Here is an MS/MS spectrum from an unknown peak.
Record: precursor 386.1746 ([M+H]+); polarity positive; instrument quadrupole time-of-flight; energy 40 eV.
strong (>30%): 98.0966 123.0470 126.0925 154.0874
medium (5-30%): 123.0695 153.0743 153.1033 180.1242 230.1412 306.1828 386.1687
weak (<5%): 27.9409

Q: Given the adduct [M+H]+, what is the neutral mass? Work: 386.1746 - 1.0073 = 385.1673 Da.
formula_candidates=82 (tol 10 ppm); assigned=C17H27N3O5S; error=+0.5 ppm; rdbe=6
Proposed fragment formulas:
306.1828 C16H24N3O3+, loss of CH4O2S
154.0874 C8H12NO2+, loss of C9H16N2O3S
153.1033 C8H13N2O+, loss of C9H15NO4S
126.0925 C7H12NO+, loss of C10H16N2O4S
123.0695 C7H9NO+, loss of C10H19N2O4S
98.0966 C6H12N+, loss of C11H16N2O5S
Everything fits CN(C)C(=O)C1CCS(=O)(=O)C12CN(C(=O)CN1CCCCCC1=O)C2, a C17H27N3O5S molecule.
